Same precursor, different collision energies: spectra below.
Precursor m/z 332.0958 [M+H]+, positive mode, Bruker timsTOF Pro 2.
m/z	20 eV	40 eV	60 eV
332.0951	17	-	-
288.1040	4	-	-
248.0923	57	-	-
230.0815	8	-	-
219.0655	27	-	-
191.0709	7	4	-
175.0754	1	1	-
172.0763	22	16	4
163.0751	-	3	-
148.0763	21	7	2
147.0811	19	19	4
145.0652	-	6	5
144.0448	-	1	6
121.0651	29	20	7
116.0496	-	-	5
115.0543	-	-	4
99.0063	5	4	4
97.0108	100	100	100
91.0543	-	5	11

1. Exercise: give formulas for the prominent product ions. 248.0923 C13H14NO4+; 219.0655 C12H11O4+; 172.0763 C11H10NO+; 148.0763 C9H10NO+; 147.0811 C10H11O+; 121.0651 C8H9O+; 97.0108 C5H5S+; 91.0543 C7H7+
2. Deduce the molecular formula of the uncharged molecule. C17H17NO4S
3. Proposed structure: COc1ccc(C2C(C(=O)O)CC(=O)N2Cc2ccsc2)cc1
4. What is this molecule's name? 2-(4-methoxyphenyl)-5-oxo-1-[(thiophen-3-yl)methyl]pyrrolidine-3-carboxylic acid
